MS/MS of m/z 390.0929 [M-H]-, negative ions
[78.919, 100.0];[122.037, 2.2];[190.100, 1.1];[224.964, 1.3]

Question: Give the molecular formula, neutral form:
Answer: C17H22BrN5O
Question: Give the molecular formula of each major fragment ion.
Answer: 78.919 Br-
Question: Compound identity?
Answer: 5-bromo-N-(1-cyclopentyl-5-methyl-1H-pyrazol-4-yl)-2-(dimethylamino)pyridine-3-carboxamide
Question: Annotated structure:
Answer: Cc1c(NC(=O)c2cc(Br)cnc2N(C)C)cnn1C1CCCC1
Question: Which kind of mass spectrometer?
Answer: Bruker timsTOF Pro 2
Question: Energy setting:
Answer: 40 eV
Question: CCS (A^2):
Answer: 194.8
